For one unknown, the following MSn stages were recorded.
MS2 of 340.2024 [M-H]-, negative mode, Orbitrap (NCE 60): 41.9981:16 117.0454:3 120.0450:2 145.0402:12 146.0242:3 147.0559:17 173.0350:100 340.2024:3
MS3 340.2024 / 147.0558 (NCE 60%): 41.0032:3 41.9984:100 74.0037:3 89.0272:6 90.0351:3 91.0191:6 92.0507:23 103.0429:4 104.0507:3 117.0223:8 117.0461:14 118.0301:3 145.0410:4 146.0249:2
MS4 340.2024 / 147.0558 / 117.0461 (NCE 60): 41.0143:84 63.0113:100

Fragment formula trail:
C20H26N3O2-, minus C12H19NO gives C8H7N2O-, minus CH2O gives C7H5N2-
Molecular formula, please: C20H27N3O2. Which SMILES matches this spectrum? O=C1NCc2c(NC(=O)N3CCCC4(CCCCC4)CC3)cccc21.
